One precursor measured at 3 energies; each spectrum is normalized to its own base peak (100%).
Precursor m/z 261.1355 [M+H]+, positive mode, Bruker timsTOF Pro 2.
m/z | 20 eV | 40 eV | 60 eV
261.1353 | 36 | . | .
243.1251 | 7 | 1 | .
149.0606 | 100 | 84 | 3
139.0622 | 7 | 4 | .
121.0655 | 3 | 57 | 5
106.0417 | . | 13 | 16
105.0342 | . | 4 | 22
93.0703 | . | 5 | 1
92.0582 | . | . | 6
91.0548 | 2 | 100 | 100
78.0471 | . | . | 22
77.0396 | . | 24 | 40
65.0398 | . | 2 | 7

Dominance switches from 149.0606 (C9H9O2+) to 91.0548 (C7H7+) across the collision energy range.
- Product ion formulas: 149.0606 C9H9O2+, 121.0655 C8H9O+, 105.0342 C7H5O+, 91.0548 C7H7+, 78.0471 C6H6+, 77.0396 C6H5+
- Suggest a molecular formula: C13H16N4O2
- Translate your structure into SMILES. n1c(C)nn(C)c1NC(=O)c1ccc(C)c(OC)c1
